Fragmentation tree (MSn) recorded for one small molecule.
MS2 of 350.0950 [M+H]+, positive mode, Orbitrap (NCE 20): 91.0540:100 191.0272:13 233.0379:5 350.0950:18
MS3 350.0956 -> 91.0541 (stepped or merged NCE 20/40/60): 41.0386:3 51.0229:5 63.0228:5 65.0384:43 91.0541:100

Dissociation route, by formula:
C19H16N3O2S+ -(C12H9N3O2S)-> C7H7+
Formula	C19H15N3O2S
Smiles	Cc1cccc2sc(N(Cc3ccccc3)C(=O)c3ccno3)nc12
